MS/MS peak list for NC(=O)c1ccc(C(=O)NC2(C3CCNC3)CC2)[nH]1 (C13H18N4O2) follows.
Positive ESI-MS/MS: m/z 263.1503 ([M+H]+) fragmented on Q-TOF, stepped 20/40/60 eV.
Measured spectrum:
big peaks, 30-100%: 98.096 [C6H12N+],110.097 [C7H12N+],120.008 [C6H2NO2+],127.123 [C7H15N2+],246.124 [C13H16N3O2+] | mid-size peaks, 5-30%: 92.013 [C5H2NO+],108.081 [C7H10N+],228.114 [C13H14N3O+],263.150 [C13H19N4O2+] | small peaks, 0-5%: 64.018 [C4H2N+],70.065 [C4H8N+],79.054 [C6H7+],80.049 [C5H6N+],81.070 [C6H9+],82.065 [C5H8N+],96.081 [C6H10N+],122.024 [C6H4NO2+],125.108 [C7H13N2+],137.035 [C6H5N2O2+],229.097 [C13H13N2O2+]
CCS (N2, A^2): 166.3
